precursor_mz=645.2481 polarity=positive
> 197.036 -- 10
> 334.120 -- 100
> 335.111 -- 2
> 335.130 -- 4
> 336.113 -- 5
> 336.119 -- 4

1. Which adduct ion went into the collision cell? [2M+Na]+
2. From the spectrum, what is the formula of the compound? C14H21N3O3S
3. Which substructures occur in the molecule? amide; thioether
4. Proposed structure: CC(=O)N1CSCC1C(=O)NC(C)(C)c1c(C)noc1C
5. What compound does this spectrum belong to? 3-acetyl-N-[2-(3,5-dimethyl-1,2-oxazol-4-yl)propan-2-yl]-1,3-thiazolidine-4-carboxamide
6. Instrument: Bruker timsTOF Pro 2
7. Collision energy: stepped 20/40/60 eV
8. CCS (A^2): 234.4
